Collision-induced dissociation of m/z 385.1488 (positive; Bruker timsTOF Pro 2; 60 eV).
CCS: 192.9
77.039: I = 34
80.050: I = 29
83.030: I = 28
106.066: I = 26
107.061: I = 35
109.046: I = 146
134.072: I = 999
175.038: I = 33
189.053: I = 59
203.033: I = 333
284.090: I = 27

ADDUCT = [M+H]+
CANDIDATE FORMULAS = C9H21ClF4N8O2 (+0.8 ppm), C17H19F3N4O3 (+1.6 ppm), C11H21FN6O8 (+2.7 ppm), C16H24ClF3N2O3 (-3.2 ppm), C16H29FO5S2 (-6.6 ppm); 118 CHNOPSFCl formulas within 10 ppm
FORMULA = C17H19F3N4O3
FRAGMENTS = 175.038 C8H6F3O+, 77.039 C6H5+
DIAGNOSTIC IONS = 77.039 = phenyl
SMILES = COCc1nc2n(n1)CC(NC(=O)c1ccc(OC(F)(F)F)c(C)c1)CC2
NAME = N-[2-(methoxymethyl)-5H,6H,7H,8H-[1,2,4]triazolo[1,5-a]pyridin-6-yl]-3-methyl-4-(trifluoromethoxy)benzamide
